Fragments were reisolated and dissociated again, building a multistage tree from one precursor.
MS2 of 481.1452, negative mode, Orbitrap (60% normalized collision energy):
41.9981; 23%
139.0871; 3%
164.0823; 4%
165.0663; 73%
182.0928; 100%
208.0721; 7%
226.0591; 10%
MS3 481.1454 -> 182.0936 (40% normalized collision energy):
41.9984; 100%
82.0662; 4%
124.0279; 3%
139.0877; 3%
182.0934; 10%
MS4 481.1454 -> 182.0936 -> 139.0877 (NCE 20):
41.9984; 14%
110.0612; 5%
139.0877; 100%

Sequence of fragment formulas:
C20H20F3N6O5- -(C12H8F3N3O3)-> C8H12N3O2- -(CHNO)-> C7H11N2O-
What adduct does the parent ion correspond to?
[M+HCOO]-
What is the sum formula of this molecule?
C19H19F3N6O3
Structure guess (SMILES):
C(F)(F)(F)c1cccc(-n2ccc(NC(=O)NCC3CCCC34NC(=O)NC4=O)n2)c1
